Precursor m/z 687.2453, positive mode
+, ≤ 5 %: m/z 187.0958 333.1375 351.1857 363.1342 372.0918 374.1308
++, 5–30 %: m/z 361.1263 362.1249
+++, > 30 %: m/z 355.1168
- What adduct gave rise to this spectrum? [2M+Na]+
- Elemental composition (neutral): C19H16N4O2
- What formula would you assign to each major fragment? 355.1168 C19H16N4NaO2+
- Contained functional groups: amide; benzene ring; indole
- Can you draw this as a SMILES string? Cc1cccc2[nH]cc(CC(=O)Nc3ccc(-c4nnco4)cc3)c12
- Instrument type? Bruker timsTOF Pro 2
- Energy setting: 20/40/60 eV combined
- Collision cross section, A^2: 252.8
